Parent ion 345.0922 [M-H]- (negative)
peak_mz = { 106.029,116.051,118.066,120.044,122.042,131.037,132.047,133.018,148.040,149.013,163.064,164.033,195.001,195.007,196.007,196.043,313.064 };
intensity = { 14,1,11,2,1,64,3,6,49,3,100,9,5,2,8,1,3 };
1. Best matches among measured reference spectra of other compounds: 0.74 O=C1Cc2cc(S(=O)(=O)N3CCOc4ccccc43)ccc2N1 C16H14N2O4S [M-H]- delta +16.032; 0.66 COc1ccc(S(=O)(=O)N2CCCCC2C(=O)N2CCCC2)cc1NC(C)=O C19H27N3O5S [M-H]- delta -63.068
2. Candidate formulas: C14H19FN2O5S (-1.1 ppm), C9H20ClFN6O3S (+1.3 ppm), C17H18N2O4S (+2.2 ppm), C12H25Cl2N2O3P (+4.3 ppm); 94 CHNOPSFCl formulas within 10 ppm
3. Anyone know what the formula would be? C17H18N2O4S
4. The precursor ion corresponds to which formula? C17H17N2O4S-
5. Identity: N-[4-(2,3-dihydro-1H-indole-1-sulfonyl)-2-methoxyphenyl]acetamide
6. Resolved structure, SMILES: COc1cc(S(=O)(=O)N2CCc3ccccc32)ccc1NC(C)=O
7. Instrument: Bruker timsTOF Pro 2
8. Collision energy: 40 eV
9. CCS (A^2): 175.1
